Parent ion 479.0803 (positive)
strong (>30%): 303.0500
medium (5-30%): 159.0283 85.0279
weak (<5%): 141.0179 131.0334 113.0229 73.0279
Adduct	[M+H]+
Neutral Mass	478.0747
Candidate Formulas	C16H26ClF2N2O4PS2 (+0.4 ppm), C22H19FO9S (-0.7 ppm), C14H14F3N8O6P (+0.9 ppm), C21H18O13 (-3.6 ppm), C24H19N2O5PS (-4.6 ppm); 250 CHNOPSFCl formulas within 5 ppm
Formula	C21H18O13
Fragments	303.0500 C15H11O7+, 159.0283 C6H7O5+, 113.0229 C5H5O3+, 85.0279 C4H5O2+
Neutral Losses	C6H8O6 (an anhydro-hexuronic acid) to 303.0500
Class	Phenylpropanoids and polyketides > Flavonoids > Flavonoid glycosides
Name	quercetin 3-O-glucuronide
Smiles	O=C(O)C1OC(Oc2c(-c3ccc(O)c(O)c3)oc3cc(O)cc(O)c3c2=O)C(O)C(O)C1O
Instrument	Orbitrap ID-X
Collision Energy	NCE 20%
